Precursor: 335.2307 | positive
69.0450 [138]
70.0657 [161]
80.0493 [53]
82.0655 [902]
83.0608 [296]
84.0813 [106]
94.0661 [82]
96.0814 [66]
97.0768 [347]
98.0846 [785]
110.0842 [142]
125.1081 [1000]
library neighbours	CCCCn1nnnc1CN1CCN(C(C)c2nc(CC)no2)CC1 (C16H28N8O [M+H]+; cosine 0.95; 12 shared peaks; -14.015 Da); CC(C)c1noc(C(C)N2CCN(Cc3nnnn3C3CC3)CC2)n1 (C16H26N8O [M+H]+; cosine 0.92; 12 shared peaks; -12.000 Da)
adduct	[M+H]+
neutral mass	334.2230
candidate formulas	C17H29F3N2O (+0.7 ppm), C15H26N8O (+1.4 ppm), C14H31ClN6O (-4.1 ppm), C20H28F2N2 (+4.1 ppm), C17H32F2N2S (-6.0 ppm); 15 CHNOPSFCl formulas within 10 ppm
formula	C15H26N8O
fragments	125.1081 C7H13N2+, 110.0842 C6H10N2+, 98.0846 C5H10N2+, 97.0768 C5H9N2+, 83.0608 C4H7N2+, 82.0655 C5H8N+, 70.0657 C4H8N+, 69.0450 C3H5N2+
smiles	CCCCn1nnnc1CN1CCN(C(C)c2nc(C)no2)CC1
instrument	Bruker timsTOF Pro 2
collision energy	60 eV
ccs	182.4
